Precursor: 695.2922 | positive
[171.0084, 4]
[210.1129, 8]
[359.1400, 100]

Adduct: [2M+Na]+
Formula: C17H24N2O3S
Groups: amide, sulfone, aniline nitrogen, benzene ring
Smiles: CCCS(=O)(=O)CC(=O)N1CCN(CC2CC2)c2ccccc21
Instrument: Bruker timsTOF Pro 2
Collision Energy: 60 eV
Ccs: 267.7
